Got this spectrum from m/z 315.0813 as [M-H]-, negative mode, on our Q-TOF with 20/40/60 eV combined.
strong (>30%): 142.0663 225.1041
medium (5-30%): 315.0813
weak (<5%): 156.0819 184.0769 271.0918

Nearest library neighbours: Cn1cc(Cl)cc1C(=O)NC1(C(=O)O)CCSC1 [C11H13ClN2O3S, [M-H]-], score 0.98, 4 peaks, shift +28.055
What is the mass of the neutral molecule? 316.0882
Best-fit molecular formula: C16H16N2O3S
SMILES: Cc1cc(C(=O)NC2(C(=O)O)CCSC2)c2ccccc2n1
